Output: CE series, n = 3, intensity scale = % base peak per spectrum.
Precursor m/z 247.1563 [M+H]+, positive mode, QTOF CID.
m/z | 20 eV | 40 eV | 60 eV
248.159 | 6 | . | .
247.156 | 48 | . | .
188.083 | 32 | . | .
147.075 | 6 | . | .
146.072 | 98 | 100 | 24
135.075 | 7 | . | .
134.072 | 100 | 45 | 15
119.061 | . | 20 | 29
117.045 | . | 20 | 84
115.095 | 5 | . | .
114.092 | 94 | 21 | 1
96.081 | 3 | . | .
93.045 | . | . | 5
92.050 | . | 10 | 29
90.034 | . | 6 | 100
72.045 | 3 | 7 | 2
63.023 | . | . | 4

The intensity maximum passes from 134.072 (C7H8N3+) at low energy to 90.034 (C6H4N+) at high energy.
fragments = 188.083 C10H10N3O+; 146.072 C8H8N3+; 134.072 C7H8N3+; 119.061 C7H7N2+; 117.045 C7H5N2+; 114.092 C6H12NO+; 92.050 C6H6N+; 90.034 C6H4N+
formula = C13H18N4O
smiles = CCCNC(=O)CCNc1nc(C)ccc1C#N
